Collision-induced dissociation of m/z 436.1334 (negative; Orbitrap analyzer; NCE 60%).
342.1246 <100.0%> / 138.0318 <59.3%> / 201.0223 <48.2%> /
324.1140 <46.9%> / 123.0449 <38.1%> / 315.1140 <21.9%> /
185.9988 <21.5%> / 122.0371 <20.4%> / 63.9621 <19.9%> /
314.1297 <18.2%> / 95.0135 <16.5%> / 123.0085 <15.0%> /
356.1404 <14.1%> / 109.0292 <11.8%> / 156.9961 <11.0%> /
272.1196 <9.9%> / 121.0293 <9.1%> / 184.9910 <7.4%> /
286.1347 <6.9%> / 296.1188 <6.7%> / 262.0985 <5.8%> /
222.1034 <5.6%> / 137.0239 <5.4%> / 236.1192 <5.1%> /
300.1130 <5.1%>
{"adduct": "[M-H]-", "formula": "C23H23N3O4S", "precursor_ion": "C23H22N3O4S-", "fragments": "201.0223 C8H9O4S-; 156.9961 C6H5O3S-; 123.0449 C7H7O2-; 122.0371 C7H6O2-; 63.9621 O2S-", "smiles": "COc1ccc(S(=O)(=O)Nc2cc(-c3cn4ccc(C)cc4n3)ccc2C)cc1OC", "name": "3,4-DIMETHOXY-N-(2-METHYL-5-{7-METHYLIMIDAZO[1,2-A]PYRIDIN-2-YL}PHENYL)BENZENE-1-SULFONAMIDE"}
